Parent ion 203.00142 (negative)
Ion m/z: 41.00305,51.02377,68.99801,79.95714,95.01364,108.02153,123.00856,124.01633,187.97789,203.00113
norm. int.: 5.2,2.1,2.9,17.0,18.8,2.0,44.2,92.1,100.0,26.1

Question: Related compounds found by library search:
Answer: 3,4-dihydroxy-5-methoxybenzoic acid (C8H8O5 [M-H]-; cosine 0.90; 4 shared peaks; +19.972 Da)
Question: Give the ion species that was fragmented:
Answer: [M-H]-
Question: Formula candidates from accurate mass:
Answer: C5H10F2O2S2 (-1.6 ppm), C7H8O5S (-2.7 ppm), C5H2F2N4O3 (-3.9 ppm), C8H9FOS2 (+4.0 ppm); 6 CHNOPSFCl formulas within 5 ppm
Question: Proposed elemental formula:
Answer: C7H8O5S
Question: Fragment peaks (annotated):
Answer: 187.97789 C6H4O5S-, 79.95714 O3S-
Question: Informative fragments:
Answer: 79.95714 = SO3 radical anion
Question: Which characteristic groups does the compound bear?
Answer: phenol, methoxy, sulfonic acid, benzene ring
Question: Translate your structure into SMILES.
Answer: COc1cc(S(=O)(=O)O)ccc1O
Question: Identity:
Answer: 4-hydroxy-3-methoxybenzenesulfonic acid
Question: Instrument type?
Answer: Orbitrap ID-X, MSn scans merged into one pseudo-MS2
Question: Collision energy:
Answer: merged NCE 20/30/40/60
